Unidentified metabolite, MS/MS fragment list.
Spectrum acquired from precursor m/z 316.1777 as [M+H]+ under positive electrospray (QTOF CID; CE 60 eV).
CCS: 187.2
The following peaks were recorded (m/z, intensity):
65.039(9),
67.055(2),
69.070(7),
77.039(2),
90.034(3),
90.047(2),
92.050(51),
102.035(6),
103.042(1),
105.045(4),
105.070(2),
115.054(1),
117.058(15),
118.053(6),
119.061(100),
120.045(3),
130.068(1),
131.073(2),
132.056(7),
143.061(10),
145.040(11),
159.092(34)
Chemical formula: C16H21N5O2
Structure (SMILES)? CCC(OC1CCCC1)C(=O)Nc1ccc(-c2nnn[nH]2)cc1
Q: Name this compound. 2-(cyclopentyloxy)-N-[4-(1H-1,2,3,4-tetrazol-5-yl)phenyl]butanamide
